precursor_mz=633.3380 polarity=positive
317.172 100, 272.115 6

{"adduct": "[2M+H]+", "formula": "C15H20N6O2", "fragments": "317.172 C15H21N6O2+; 272.115 C13H14N5O2+", "rdbe": "9", "smiles": "C(=O)(NCC)C(NC(=O)c1cncc(-n2ccnn2)c1)C(C)C", "name": "(2S)-N-ethyl-3-methyl-2-{[5-(1H-1,2,3-triazol-1-yl)pyridin-3-yl]formamido}butanamide", "instrument": "Bruker timsTOF Pro 2", "collision_energy": "20 eV", "ccs": "245.4"}
